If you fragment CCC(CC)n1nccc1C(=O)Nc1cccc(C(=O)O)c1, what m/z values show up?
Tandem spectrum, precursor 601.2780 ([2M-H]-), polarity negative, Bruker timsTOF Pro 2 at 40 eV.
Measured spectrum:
strong (>30%): 300.136 [C16H18N3O3-]
medium (5-30%): 162.019 [C8H4NO3-] 256.145 [C15H18N3O-]
Collision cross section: 251.8
